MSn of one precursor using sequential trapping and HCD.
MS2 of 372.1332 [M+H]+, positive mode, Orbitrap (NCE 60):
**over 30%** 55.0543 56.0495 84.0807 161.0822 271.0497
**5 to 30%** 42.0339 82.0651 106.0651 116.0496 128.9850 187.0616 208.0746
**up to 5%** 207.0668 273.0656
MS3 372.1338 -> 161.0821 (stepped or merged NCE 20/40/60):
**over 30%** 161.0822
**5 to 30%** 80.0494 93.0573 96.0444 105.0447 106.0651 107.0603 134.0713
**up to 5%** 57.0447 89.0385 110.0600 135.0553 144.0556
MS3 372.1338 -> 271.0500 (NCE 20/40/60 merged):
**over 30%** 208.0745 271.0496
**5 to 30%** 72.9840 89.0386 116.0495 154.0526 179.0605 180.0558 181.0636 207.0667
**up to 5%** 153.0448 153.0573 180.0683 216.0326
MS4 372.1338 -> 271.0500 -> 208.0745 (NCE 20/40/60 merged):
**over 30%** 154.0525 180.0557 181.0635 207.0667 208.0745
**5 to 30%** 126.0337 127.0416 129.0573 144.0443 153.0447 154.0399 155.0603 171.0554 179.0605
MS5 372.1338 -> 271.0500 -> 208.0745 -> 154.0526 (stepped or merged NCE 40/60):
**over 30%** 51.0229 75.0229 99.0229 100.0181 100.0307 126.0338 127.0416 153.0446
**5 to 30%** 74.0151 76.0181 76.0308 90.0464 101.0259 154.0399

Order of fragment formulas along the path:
C17H19ClN7O+ -(C9H10ClN3O)-> C8H9N4+
C17H19ClN7O+ -(C5H11NO)-> C12H8ClN6+
Q: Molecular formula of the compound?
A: C17H18ClN7O
Q: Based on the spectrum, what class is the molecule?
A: Carboxylic acid derivatives
Q: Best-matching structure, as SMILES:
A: O=C(Nc1cn[nH]c1-c1ccccn1)c1nn(C2CCNCC2)cc1Cl
